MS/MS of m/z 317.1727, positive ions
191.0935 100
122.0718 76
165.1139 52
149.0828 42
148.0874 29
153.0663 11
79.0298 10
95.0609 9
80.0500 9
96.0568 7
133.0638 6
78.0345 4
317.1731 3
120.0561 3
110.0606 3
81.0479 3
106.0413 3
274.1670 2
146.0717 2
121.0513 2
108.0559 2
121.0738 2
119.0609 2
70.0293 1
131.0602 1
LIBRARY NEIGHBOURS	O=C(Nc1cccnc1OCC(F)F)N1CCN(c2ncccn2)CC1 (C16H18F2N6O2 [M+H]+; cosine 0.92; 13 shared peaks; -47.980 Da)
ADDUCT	[M+H]+
FORMULA	C15H20N6O2
SMILES	c1cnc(N2CCN(C(=O)Nc3c(CC)noc3C)CC2)nc1
INSTRUMENT	Bruker timsTOF Pro 2
COLLISION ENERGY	20/40/60 eV combined
CCS	169.7
